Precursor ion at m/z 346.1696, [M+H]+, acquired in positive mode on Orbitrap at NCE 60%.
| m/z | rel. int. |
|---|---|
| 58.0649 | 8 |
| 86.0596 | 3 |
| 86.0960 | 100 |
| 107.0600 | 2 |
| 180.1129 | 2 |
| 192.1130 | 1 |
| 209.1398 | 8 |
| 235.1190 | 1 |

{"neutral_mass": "345.1623", "precursor_ion": "C17H24N5OS+", "fragments": "86.0960 C5H12N+, 58.0649 C3H8N+", "formula": "C17H23N5OS", "rdbe": "9", "groups": "tertiary amine; benzene ring", "smiles": "CCC(Oc1ccccc1)c1nn2c(CN(CC)CC)nnc2s1", "name": "N-ethyl-N-{[6-(1-phenoxypropyl)[1,2,4]triazolo[3,4-b][1,3,4]thiadiazol-3-yl]methyl}ethanamine"}
